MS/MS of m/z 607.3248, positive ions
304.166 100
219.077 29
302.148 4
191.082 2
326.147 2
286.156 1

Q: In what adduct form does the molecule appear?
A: [2M+H]+
Q: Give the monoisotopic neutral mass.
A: 303.1583
Q: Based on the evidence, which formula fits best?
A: C16H21N3O3
Q: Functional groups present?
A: amide, benzene ring, piperidine
Q: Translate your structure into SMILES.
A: CC(=O)Nc1cc(NC(C)=O)cc(C(=O)N2CCCCC2)c1
Q: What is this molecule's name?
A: N-[3-acetamido-5-(piperidine-1-carbonyl)phenyl]acetamide
Q: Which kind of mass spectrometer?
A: Bruker timsTOF Pro 2
Q: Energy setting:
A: 20/40/60 eV combined
Q: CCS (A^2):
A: 236.9
